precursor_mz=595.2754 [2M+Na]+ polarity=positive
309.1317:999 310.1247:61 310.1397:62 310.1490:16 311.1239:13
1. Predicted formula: C15H18N4O2
2. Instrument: Bruker timsTOF Pro 2
3. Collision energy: 20 eV
4. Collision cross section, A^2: 245.4
